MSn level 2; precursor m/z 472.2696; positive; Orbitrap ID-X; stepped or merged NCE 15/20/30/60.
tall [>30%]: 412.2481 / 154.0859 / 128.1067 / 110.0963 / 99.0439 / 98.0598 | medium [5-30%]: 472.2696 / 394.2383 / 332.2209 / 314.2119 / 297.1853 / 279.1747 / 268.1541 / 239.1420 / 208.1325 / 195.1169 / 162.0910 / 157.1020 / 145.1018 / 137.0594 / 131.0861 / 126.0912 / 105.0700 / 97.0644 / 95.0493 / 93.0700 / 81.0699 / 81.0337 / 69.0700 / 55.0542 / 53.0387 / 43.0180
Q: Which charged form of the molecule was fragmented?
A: [M+H-2H2O]+
Q: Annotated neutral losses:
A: C2H4O2 (acetic acid) to 412.2481
Q: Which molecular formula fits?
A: C27H41NO8
Q: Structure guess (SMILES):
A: CC(=O)OC(C)C=CC(=O)NC1CC(C)C(CC=C(C)C=CC2OC(C)(O)CC3(CO3)C2O)OC1C
Q: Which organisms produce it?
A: Burkholderia thailandensis
